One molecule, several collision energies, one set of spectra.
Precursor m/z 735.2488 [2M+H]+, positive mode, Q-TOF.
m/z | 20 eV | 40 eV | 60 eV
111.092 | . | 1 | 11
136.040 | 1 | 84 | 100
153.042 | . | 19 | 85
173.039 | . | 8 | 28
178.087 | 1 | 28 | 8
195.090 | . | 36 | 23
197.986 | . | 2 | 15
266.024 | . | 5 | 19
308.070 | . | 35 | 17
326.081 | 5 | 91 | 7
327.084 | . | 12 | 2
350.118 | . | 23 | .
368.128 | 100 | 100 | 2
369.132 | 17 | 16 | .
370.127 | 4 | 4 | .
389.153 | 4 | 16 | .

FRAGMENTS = 326.081 C13H16N3O5S+, 197.986 C7H4NO4S+, 178.087 C10H12NO2+, 136.040 C7H6NO2+, 111.092 C6H11N2+
FORMULA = C16H21N3O5S
SMILES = CC(C)Oc1ccc(C(=O)O)cc1NS(=O)(=O)c1cnn(C(C)C)c1
